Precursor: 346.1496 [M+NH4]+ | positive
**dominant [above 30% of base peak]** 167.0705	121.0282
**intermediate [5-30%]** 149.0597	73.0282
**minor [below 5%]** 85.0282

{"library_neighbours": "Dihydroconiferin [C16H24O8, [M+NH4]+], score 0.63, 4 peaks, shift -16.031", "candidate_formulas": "C15H20O8 (-0.1 ppm), C11H17ClN8O2 (-1.6 ppm), C15H24Cl2F2O (-4.4 ppm); 30 CHNOPSFCl formulas within 5 ppm", "formula": "C15H20O8", "fragments": "167.0705 C9H11O3+, 149.0597 C9H9O2+, 121.0282 C7H5O2+, 73.0282 C3H5O2+", "class": "Fatty acyl glycosides", "name": "1-(4-hydroxyphenyl)-3-[(2R,3R,4S,5S,6R)-3,4,5-trihydroxy-6-(hydroxymethyl)oxan-2-yl]oxypropan-1-one", "smiles": "O=C(CCOC1OC(CO)C(O)C(O)C1O)c1ccc(O)cc1", "main_family": "Pinaceae", "instrument": "Orbitrap ID-X", "collision_energy": "merged NCE 15/20/60"}
